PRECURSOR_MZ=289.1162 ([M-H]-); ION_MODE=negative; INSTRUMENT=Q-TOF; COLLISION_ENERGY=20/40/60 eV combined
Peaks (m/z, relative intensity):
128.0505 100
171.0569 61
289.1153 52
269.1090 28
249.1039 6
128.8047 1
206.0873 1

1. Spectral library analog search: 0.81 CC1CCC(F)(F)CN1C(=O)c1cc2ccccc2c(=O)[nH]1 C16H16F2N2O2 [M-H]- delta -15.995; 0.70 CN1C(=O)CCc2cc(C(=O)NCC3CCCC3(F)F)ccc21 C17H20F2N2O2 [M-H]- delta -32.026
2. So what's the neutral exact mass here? 290.1231
3. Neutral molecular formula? C16H16F2N2O
4. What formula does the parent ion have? C16H15F2N2O-
5. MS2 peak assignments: 269.1090 C16H14FN2O-; 171.0569 C10H7N2O-; 128.0505 C9H6N-
6. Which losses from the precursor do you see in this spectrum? FH (hydrogen fluoride) to 269.1090
7. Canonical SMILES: c1cccc2c(C(=O)NCCC3CC(F)(F)C3)ccnc12
